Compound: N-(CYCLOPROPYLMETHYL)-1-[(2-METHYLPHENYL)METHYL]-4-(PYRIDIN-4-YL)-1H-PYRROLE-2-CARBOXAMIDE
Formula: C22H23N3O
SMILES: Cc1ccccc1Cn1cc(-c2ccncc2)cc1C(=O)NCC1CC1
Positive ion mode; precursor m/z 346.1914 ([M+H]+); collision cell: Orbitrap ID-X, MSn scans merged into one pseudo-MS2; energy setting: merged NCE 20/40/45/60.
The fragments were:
up to 5%: 79.0541	95.0490	63.0228	104.0494	130.0650. 5 to 30%: 171.0552	144.0681	275.1179	157.0759	143.0602	142.0525	116.0494	145.0759	89.0385	51.0229	77.0385. over 30%: 249.1385	346.1908	105.0697.
